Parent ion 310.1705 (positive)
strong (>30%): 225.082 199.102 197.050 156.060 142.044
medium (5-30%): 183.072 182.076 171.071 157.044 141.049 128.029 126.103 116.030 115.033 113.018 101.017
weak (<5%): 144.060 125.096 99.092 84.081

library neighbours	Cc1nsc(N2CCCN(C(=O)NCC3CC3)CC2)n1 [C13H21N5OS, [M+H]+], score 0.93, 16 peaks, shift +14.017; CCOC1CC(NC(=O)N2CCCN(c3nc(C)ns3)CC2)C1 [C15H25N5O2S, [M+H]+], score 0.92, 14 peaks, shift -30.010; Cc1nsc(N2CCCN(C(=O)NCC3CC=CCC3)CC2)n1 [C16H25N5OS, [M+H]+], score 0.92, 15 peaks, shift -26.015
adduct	[M+H]+
formula	C14H23N5OS
fragments	225.082 C9H13N4OS+, 199.102 C8H15N4S+, 197.050 C7H9N4OS+, 156.060 C6H10N3S+, 142.044 C5H8N3S+
groups	urea
smiles	Cc1nsc(N2CCCN(C(=O)NCC3CCC3)CC2)n1
name	N-(cyclobutylmethyl)-4-(3-methyl-1,2,4-thiadiazol-5-yl)-1,4-diazepane-1-carboxamide
instrument	Bruker timsTOF Pro 2
collision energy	40 eV
ccs	166.9
